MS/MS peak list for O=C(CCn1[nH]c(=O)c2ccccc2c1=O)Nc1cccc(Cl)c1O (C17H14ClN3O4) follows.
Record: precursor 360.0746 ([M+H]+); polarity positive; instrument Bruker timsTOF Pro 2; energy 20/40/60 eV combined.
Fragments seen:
90.034 2 C6H4N+;
102.034 4 C7H4N+;
130.029 32 C8H4NO+;
148.040 6 C8H6NO2+;
163.051 63 C8H7N2O2+;
175.051 63 C9H7N2O2+;
198.032 3 C9H9ClNO2+;
217.061 100 C11H9N2O3+
CCS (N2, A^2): 184.6
